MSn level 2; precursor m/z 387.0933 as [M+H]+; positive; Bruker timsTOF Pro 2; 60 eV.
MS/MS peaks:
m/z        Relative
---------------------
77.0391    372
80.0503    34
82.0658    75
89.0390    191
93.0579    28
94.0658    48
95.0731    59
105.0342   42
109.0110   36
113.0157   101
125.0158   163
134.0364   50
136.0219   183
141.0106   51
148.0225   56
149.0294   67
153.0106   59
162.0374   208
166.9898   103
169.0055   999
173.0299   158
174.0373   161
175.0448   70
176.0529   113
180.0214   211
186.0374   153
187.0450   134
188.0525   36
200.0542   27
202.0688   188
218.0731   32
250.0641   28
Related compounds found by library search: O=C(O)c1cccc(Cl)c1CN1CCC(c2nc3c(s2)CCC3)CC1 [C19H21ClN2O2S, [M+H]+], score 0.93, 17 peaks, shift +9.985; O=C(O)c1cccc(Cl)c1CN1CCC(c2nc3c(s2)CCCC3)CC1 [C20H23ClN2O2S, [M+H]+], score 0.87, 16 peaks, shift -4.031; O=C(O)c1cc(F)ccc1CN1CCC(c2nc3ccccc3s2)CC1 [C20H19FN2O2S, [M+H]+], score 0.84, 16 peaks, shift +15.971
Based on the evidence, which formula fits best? C20H19ClN2O2S
Which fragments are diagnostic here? 125.0158 = chlorobenzyl, 77.0391 = phenyl
Can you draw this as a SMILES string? O=C(O)c1cccc(Cl)c1CN1CCC(c2nc3ccccc3s2)CC1
